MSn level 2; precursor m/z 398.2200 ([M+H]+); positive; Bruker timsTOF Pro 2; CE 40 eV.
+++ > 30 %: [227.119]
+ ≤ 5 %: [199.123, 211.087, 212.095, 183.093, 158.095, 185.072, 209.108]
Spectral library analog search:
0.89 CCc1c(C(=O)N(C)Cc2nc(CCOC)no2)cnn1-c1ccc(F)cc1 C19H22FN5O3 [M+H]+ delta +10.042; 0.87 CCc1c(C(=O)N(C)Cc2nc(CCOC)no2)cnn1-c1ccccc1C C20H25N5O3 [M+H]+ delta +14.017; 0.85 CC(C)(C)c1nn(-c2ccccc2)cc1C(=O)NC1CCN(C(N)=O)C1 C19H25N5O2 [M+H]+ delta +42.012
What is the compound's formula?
C21H27N5O3
Assigned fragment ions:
227.119 C14H15N2O+, 212.095 C11H10N5+, 211.087 C13H11N2O+, 199.123 C13H15N2+
Rings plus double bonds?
11
Which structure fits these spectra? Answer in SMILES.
n1cc(C(=O)N(C)Cc2nc(CCOC)no2)c(C(C)C)n1-c1ccc(C)cc1
